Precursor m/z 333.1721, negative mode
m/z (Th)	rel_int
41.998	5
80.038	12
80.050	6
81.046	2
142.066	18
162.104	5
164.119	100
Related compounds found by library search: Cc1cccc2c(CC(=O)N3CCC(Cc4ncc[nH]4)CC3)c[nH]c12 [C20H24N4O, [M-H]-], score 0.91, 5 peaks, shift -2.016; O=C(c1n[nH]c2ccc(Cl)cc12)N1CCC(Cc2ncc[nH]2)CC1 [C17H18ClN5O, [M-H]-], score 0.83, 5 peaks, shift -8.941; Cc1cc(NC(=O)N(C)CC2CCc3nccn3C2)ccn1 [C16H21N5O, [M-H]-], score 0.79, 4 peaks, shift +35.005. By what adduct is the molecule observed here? [M-H]-. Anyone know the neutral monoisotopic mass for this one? 334.1794. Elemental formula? C20H22N4O. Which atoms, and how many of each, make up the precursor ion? C20H21N4O-. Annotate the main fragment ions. 164.119 C9H14N3-; 162.104 C9H12N3-; 142.066 C10H8N-; 80.050 C5H6N-; 80.038 C4H4N2-; 41.998 CNO-. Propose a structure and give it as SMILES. O=C(c1ccc(-c2ccccc2)[nH]1)N1CCC(Cc2ncc[nH]2)CC1. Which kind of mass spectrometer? Orbitrap ID-X. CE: 60% (normalized).
